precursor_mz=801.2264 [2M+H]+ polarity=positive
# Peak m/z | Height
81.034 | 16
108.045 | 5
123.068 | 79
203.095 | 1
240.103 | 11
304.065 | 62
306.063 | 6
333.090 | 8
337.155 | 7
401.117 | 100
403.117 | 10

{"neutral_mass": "400.1093", "formula": "C20H20N2O5S", "smiles": "COc1ccccc1NS(=O)(=O)c1cc(C(=O)NCc2ccco2)ccc1C", "instrument": "Bruker timsTOF Pro 2", "collision_energy": "stepped 20/40/60 eV", "ccs": "270.8"}
